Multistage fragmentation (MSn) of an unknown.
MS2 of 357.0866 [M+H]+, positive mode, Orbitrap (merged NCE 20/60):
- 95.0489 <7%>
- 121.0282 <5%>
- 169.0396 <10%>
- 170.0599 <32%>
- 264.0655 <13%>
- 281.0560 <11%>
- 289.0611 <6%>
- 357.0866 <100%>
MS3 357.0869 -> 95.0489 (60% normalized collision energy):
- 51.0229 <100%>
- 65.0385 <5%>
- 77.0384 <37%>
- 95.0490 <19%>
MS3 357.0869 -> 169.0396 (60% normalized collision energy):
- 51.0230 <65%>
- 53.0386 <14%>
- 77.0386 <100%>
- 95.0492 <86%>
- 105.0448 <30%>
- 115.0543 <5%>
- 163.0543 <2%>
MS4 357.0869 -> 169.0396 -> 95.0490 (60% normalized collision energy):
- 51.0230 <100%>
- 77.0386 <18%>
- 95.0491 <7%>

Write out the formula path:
C21H13N2O4+ -(C11H8O3)-> C10H5N2O+
1. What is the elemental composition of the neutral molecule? C21H12N2O4
2. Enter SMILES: O=c1c2ccccc2oc2nc(-c3ccco3)n(-c3ccccc3)c(=O)c12
